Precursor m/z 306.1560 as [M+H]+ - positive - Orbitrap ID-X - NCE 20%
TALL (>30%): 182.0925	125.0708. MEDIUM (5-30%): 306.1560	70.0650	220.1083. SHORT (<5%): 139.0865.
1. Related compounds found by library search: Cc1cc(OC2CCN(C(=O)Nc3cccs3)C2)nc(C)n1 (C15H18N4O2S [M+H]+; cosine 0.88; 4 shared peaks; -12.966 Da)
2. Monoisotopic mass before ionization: 305.1488
3. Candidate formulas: C14H19N5O3 (-0.2 ppm), C12H21F2N5S (+0.5 ppm), C14H27NO2S2 (+1.3 ppm); 10 CHNOPSFCl formulas within 5 ppm
4. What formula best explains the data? C14H19N5O3
5. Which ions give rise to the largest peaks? 182.0925 C8H12N3O2+, 125.0708 C6H9N2O+, 70.0650 C4H8N+
6. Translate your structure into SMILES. Cc1cc(C)nc(OC2CCN(C(=O)N3CCNC3=O)C2)n1
